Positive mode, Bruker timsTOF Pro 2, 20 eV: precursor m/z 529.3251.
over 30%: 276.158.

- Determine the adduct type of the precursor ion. [2M+Na]+
- MolecularFormula: C14H23NO3
